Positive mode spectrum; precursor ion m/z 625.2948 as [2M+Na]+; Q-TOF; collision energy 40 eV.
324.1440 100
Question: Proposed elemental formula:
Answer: C15H19N5O2
Question: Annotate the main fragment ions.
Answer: 324.1440 C15H19N5NaO2+
